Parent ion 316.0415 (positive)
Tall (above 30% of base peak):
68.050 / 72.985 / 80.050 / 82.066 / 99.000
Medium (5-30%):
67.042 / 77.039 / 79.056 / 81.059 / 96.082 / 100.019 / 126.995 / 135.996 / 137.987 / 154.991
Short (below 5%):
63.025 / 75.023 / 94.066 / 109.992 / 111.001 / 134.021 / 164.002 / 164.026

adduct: [M+H]+
neutral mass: 315.0332
formula: C13H14ClNO4S
fragments: 96.082 C6H10N+, 82.066 C5H8N+, 80.050 C5H6N+, 68.050 C4H6N+, 67.042 C4H5N+
groups: carboxylic acid, sulfonamide, benzene ring, aryl chloride
smiles: C=CCN(C1CC1)S(=O)(=O)c1cc(Cl)ccc1C(=O)O
instrument: Bruker timsTOF Pro 2
collision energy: 60 eV
ccs: 159.8
